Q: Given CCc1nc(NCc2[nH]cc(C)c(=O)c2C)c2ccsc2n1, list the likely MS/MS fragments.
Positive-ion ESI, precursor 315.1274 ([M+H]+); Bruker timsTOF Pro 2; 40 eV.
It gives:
(81.071 2); (91.055 3); (93.058 4) (C6H7N+); (108.081 18) (C7H10N+); (136.076 100) (C8H10NO+); (163.033 2) (C8H7N2S+); (180.059 13) (C8H10N3S+); (298.102 6) (C16H16N3OS+); (315.129 3) (C16H19N4OS+)
